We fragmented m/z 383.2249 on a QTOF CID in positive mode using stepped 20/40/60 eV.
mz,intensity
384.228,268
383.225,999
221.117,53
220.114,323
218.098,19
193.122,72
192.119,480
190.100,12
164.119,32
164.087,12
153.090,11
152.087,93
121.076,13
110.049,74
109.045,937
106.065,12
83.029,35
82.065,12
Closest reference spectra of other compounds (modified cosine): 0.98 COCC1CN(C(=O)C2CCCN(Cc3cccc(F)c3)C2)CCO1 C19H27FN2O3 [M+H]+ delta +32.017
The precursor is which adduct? [M+H]+
Formula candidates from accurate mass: C22H27FN4O (+1.9 ppm), C21H31FO5 (+5.4 ppm), C18H36Cl2N2O2 (+5.9 ppm); 50 CHNOPSFCl formulas within 10 ppm
Anyone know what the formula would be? C22H27FN4O
What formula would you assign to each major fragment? 220.114 C13H15FNO+, 192.119 C12H15FN+, 164.119 C9H14N3+, 152.087 C9H11FN+, 109.045 C7H6F+
Are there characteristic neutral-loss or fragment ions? 109.045 = fluorobenzyl
Total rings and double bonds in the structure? 11
Structure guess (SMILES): O=C(C1CCCN(Cc2cccc(F)c2)C1)N1CCNCC1c1cccnc1
